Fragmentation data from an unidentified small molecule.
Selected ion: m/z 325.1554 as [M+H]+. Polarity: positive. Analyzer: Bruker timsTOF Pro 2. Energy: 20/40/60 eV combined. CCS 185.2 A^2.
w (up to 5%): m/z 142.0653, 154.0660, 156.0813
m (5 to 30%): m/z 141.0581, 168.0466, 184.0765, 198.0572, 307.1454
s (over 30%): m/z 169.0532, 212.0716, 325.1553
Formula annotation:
C19H20N2O3
Enter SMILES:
COc1ccc(C(=O)N2CC(O)C3(CC3)C2)cc1-c1ccccn1
